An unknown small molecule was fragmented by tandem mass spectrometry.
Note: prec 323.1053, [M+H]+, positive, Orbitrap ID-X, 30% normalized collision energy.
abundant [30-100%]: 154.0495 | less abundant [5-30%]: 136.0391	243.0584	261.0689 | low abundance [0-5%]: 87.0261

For [M+H]+ the neutral molecule weighs 323.1053 - 1.0073 = 322.0980.
The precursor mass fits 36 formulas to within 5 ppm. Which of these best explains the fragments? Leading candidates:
C9H19N6O3PS +1.0 ppm, 100%
C12H16F2N2O6 +1.2 ppm, 78%
C15H18N2O4S -2.2 ppm, 100%
C15H15FN2O5 +4.7 ppm, 78%
Rather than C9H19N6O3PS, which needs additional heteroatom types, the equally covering C15H18N2O4S is selected (-2.2 ppm, RDBE 8).
Fragment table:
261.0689 C13H13N2O2S+, loss of C2H6O2
243.0584 C13H11N2OS+, loss of C2H8O3
136.0391 C7H6NO2+, loss of C8H13NO2S
Taken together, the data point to Cn1cccc(C(=O)NCC(OCCO)c2cccs2)c1=O (C15H18N2O4S).
